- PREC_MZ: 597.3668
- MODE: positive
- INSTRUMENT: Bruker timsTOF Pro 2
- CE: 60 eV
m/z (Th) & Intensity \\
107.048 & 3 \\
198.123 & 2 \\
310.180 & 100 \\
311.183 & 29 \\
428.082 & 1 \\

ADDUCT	[2M+Na]+
FORMULA	C18H25NO2
GROUPS	amide; alcohol; benzene ring
SMILES	O=C(N1CCCC(c2ccccc2)CC1)C1(O)CCCC1
